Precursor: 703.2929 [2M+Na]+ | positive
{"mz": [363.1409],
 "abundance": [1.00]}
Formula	C16H19F3N4O
Fragments	363.1409 C16H19F3N4NaO+
Instrument	Bruker timsTOF Pro 2
Collision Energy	20 eV
Ccs	263.6
